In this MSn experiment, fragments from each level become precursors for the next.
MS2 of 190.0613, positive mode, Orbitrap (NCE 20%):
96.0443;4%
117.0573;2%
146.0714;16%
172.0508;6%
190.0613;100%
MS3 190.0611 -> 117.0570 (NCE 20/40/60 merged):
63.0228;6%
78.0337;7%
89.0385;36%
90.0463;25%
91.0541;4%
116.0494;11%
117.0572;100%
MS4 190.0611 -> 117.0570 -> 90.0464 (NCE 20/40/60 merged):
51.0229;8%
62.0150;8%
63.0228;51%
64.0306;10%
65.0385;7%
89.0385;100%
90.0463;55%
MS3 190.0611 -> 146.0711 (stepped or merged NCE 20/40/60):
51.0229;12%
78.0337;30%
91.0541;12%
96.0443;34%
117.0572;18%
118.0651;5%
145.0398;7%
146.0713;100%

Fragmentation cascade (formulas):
C9H8N3O2+ -(CO2)-> C8H8N3+
1. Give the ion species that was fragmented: [M+H]+
2. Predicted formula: C9H7N3O2
3. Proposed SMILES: O=C(O)c1cnn(-c2ccccn2)c1
